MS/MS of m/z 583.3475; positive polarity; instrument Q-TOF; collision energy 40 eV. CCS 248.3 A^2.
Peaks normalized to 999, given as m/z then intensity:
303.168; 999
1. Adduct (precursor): [2M+Na]+
2. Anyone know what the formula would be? C15H24N2O3
